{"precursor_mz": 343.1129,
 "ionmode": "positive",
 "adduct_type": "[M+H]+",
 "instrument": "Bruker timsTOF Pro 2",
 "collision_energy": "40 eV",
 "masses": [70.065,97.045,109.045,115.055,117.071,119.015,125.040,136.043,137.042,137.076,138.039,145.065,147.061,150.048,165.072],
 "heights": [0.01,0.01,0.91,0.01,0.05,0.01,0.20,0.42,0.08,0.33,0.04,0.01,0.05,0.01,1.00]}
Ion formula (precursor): C15H20FN2O4S+. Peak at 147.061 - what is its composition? C10H8F+. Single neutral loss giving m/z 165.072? C5H10N2O3S. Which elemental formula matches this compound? C15H19FN2O4S. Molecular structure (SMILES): O=C(NC1CCS(=O)(=O)C1)NC1CCCOc2ccc(F)cc21.
